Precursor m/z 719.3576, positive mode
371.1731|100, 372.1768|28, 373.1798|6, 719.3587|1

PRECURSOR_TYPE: [2M+Na]+. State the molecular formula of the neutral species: C22H24N2O2. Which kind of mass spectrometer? Bruker timsTOF Pro 2. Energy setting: 20 eV. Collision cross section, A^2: 277.9.
